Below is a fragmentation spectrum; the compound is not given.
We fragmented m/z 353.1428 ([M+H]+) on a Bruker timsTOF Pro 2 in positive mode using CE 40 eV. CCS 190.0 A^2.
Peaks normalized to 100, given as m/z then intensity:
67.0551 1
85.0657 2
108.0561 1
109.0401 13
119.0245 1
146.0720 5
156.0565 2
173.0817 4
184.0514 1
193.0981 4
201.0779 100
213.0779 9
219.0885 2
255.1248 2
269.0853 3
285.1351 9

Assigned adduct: [M+H]+. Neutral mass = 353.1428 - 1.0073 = 352.1355 Da.
Accurate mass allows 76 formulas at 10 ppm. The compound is C16H18F2N4O3 (+2.3 ppm, 9 rings plus double bonds).
Product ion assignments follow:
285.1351 C15H17N4O2+, loss of CH2F2O
269.0853 C11H11F2N4O2+, loss of C5H8O
173.0817 C9H9N4+, loss of C7H10F2O3
109.0401 C5H5N2O+, loss of C11H14F2N2O2
Bond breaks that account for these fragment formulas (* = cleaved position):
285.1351 *c1ccc(NC(=O)c2cnn(C3CCOCC3)c2C)cn1
269.0853 *n1ncc(C(=O)Nc2ccc(OC(F)F)nc2)c1C
All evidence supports C16H18F2N4O3 with the connectivity Cc1c(C(=O)Nc2ccc(OC(F)F)nc2)cnn1C1CCOCC1.
